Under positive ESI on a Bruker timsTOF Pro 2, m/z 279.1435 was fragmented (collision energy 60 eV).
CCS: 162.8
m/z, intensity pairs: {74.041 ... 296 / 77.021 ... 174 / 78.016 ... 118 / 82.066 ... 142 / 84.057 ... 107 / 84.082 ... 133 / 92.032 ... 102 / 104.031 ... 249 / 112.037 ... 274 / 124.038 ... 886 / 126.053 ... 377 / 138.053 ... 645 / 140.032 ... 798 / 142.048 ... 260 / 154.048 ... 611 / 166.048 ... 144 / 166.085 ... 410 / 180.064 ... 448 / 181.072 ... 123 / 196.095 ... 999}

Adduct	[M+H]+
Formula	C11H17F3N4O
Smiles	Cn1cnnc1CN1CC(C(F)(F)F)OC(C)(C)C1
